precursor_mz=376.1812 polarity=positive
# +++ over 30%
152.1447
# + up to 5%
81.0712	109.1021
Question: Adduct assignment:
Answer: [M+H]+
Question: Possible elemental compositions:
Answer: C18H31ClNO3P (+2.4 ppm), C18H25N5O2S (+2.7 ppm), C16H24F3N5S (+9.3 ppm), C10H24F3N9OS (-10.0 ppm); 72 CHNOPSFCl formulas within 10 ppm
Question: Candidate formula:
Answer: C18H25N5O2S
Question: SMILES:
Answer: CS(=O)(=O)c1ccc(-n2nnnc2CN2CCC3(CCCCC3)C2)cc1
Question: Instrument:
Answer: Bruker timsTOF Pro 2
Question: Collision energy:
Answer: 20/40/60 eV combined
Question: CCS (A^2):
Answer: 202.4
